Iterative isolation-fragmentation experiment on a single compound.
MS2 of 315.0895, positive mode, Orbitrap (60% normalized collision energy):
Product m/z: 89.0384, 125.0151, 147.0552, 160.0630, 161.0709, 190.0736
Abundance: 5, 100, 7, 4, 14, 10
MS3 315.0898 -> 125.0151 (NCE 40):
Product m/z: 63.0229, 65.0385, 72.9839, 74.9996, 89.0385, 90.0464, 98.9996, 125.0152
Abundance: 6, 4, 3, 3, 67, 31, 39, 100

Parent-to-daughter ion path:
C17H16ClN2O2+ -(C10H10N2O2)-> C7H6Cl+
Adduct	[M+H]+
Formula	C17H15ClN2O2
Smiles	COc1cc(N)c2nc(OCc3cccc(Cl)c3)ccc2c1
